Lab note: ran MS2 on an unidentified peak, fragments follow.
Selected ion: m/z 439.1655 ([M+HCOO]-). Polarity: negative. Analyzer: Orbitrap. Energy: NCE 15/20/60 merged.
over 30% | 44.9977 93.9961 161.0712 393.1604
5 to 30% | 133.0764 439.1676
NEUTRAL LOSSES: CH2O2 (formic acid from the adduct) to 393.1604
FORMULA: C18H26N4O4S
SMILES: Cc1nn(CCNC(=O)C2CCN(S(C)(=O)=O)CC2)c(C)c1-c1ccco1
